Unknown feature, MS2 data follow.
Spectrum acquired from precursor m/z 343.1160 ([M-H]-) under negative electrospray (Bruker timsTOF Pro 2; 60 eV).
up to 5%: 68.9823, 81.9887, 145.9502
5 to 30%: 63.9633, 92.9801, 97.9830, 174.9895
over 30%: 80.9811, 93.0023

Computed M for [M-H]-: 343.1160 + 1.0073 = 344.1233
78 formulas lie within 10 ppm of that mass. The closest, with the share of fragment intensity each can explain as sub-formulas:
C15H24N2O3S2 +1.3 ppm, 100%
C10H19F3N6O2S -2.8 ppm, 98%
C11H23F2N4O2PS -4.3 ppm, 100%
Result: C15H24N2O3S2 (+1.3 ppm, RDBE 5). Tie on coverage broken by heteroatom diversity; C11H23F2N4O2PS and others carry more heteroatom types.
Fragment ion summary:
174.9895 C6H7O2S2-, loss of C9H16N2O
145.9502 C4H2O2S2-, loss of C11H21N2O
93.0023 C2H5O2S-, loss of C13H18N2OS
92.9801 C5HS-, loss of C10H22N2O3S
80.9811 C4HS-, loss of C11H22N2O3S
63.9633 O2S-, loss of C15H23N2OS
Fragmentation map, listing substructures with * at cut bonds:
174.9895 *c1ccc(S(=O)(=O)CC)s1
145.9502 *c1ccc(S(*)(=O)=O)s1
93.0023 *S(=O)(=O)CC
92.9801 *Cc1ccc(*)s1
Record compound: N-{[5-(ethanesulfonyl)thiophen-2-yl]methyl}-2-methylazepane-1-carboxamide [C15H24N2O3S2] CCS(=O)(=O)c1ccc(CNC(=O)N2CCCCCC2C)s1
